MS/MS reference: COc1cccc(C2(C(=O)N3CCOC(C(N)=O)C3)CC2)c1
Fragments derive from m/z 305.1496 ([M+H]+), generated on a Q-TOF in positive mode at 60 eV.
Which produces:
77.0387 [12][C6H5+] 78.0463 [7][C6H6+] 91.0547 [100][C7H7+] 103.0545 [12][C8H7+] 104.0625 [22][C8H8+] 107.0498 [20][C7H7O+] 115.0546 [65][C9H7+] 117.0699 [15][C9H9+] 128.0618 [6][C10H8+] 131.0497 [29][C9H7O+] 132.0570 [28][C9H8O+] 147.0809 [7][C10H11O+]
